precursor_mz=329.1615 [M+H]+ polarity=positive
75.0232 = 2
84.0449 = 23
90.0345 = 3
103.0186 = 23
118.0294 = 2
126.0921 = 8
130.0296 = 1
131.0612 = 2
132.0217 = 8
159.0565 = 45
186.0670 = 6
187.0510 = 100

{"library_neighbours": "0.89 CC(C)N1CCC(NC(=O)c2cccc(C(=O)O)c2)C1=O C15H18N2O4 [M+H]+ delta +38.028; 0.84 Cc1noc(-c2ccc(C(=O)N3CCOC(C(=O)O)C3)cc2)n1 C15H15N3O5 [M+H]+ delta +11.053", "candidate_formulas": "C17H20N4O3 (+2.1 ppm), C13H25FO8 (+2.7 ppm), C9H24N6O5S (+4.1 ppm), C16H24O7 (+6.2 ppm), C11H25ClN4O5 (+8.8 ppm); 43 CHNOPSFCl formulas within 10 ppm", "formula": "C17H20N4O3", "smiles": "Cc1noc(-c2ccc(C(=O)NC3CCN(C(C)C)C3=O)cc2)n1", "instrument": "Bruker timsTOF Pro 2", "collision_energy": "40 eV", "ccs": "185.6"}
